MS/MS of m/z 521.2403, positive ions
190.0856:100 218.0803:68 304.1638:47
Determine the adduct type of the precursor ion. [2M+H]+
What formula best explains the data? C14H16N2O3
Top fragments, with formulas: 218.0803 C12H12NO3+
Functional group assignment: carboxylic acid; benzene ring; pyrrolidine
Structure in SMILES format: C1C(C(=O)O)CCN1c1nc2cc(C)cc(C)c2o1
MS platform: Bruker timsTOF Pro 2
Collision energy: 20 eV
Collision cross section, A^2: 209.2
